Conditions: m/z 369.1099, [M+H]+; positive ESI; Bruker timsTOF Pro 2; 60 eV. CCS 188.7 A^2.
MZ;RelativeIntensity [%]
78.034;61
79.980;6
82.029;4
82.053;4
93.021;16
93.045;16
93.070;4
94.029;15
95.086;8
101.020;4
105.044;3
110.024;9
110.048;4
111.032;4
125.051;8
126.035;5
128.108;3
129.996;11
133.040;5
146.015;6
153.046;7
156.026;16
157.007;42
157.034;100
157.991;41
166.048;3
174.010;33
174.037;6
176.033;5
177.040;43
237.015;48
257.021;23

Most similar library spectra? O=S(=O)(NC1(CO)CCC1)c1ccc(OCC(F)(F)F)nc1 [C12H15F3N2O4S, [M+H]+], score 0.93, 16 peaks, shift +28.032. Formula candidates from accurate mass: C17H21FN2O2S2 (-0.6 ppm), C14H19F3N2O4S (+2.3 ppm), C15H20F4N2S2 (+6.0 ppm); 139 CHNOPSFCl formulas within 10 ppm. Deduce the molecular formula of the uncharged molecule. C14H19F3N2O4S. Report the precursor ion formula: C14H20F3N2O4S+. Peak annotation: 257.021 C7H8F3N2O3S+, 237.015 C7H7F2N2O3S+, 174.010 C5H6N2O3S+, 95.086 C7H11+, 94.029 C5H4NO+, 93.021 C5H3NO+, 79.980 H2NO2S+, 78.034 C5H4N+. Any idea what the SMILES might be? O=S(=O)(NC1CCC(CO)CC1)c1ccc(OCC(F)(F)F)nc1.
